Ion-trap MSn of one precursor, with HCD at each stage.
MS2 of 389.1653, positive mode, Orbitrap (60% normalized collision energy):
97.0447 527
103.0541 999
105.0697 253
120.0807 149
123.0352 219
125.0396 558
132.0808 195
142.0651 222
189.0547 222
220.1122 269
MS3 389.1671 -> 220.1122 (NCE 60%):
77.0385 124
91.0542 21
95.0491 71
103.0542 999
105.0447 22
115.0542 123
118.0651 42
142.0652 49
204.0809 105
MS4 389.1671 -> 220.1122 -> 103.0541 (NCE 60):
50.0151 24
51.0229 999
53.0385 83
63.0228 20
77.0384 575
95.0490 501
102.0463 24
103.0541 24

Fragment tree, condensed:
C24H22FN2O2+ -(C8H8FNO2)-> C16H14N+ -(C8H7N)-> C8H7+
Question: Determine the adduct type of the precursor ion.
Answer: [M+H]+
Question: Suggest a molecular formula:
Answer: C24H21FN2O2
Question: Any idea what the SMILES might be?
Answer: O=C(COc1ccc(F)cc1)NCC(c1ccccc1)c1c[nH]c2ccccc12
